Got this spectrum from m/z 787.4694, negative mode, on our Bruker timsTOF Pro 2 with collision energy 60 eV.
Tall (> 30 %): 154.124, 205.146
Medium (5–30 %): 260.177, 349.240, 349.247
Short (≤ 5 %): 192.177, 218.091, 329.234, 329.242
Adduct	[2M-H]-
Neutral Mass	394.2380
Formula	C20H31FN4O3
Fragments	205.146 C11H17N4-, 154.124 C9H16NO-
Groups	carboxylic acid; amide; tertiary amine; pyrrolidine; imidazole
Smiles	CN(CC1CC(F)CN1Cc1nccn1C)C(=O)C1(C(=O)O)CCCCCC1
